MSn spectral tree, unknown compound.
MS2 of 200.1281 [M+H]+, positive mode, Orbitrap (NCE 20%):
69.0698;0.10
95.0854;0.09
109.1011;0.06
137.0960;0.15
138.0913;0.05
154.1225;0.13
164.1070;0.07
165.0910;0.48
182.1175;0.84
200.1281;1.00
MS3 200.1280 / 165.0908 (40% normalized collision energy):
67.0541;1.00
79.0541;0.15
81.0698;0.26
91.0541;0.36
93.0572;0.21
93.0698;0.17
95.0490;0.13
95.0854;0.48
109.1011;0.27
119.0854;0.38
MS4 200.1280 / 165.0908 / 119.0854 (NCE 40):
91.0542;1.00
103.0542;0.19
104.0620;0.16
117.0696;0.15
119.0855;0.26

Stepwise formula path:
C10H18NO3+, minus H5NO gives C10H13O2+, minus CH2O2 gives C9H11+
{"formula": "C10H17NO3", "smiles": "CC(C)CC1CC(C(=O)O)CC(=O)N1", "name": "2-(2-methylpropyl)-6-oxopiperidine-4-carboxylic acid"}
